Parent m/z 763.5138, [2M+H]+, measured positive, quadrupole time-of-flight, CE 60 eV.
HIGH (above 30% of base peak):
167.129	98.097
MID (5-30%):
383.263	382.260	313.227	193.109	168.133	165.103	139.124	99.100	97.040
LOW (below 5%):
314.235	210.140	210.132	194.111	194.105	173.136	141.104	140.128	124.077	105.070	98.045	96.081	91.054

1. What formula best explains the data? C22H31N5O
2. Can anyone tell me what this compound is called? N-[(1-benzylcyclopentyl)methyl]-4-[(1H-1,2,3-triazol-1-yl)methyl]piperidine-1-carboxamide
3. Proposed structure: O=C(NCC1(Cc2ccccc2)CCCC1)N1CCC(Cn2ccnn2)CC1
